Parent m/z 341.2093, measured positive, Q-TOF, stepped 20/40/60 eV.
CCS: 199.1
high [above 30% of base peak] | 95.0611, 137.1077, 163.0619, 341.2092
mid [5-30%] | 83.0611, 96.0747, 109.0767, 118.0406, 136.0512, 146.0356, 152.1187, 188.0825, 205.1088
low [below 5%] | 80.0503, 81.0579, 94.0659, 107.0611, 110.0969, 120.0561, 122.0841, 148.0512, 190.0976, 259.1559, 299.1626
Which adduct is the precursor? [M+H]+. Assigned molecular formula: C18H24N6O. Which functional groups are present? amide, pyridine, pyrazole. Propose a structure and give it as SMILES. CC(C)C(NC(=O)c1cnc2c(cnn2C(C)C)c1)c1cnn(C)c1.
